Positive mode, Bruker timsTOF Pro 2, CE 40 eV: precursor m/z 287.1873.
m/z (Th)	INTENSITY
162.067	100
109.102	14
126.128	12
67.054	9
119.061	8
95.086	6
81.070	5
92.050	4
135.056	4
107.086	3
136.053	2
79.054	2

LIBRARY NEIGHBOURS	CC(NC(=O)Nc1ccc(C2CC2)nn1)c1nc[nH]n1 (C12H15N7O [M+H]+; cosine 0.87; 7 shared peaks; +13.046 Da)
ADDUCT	[M+H]+
FORMULA	C16H22N4O
SMILES	C1CCC2(CC1)CN(C(=O)Nc1ccc(C3CC3)nn1)C2
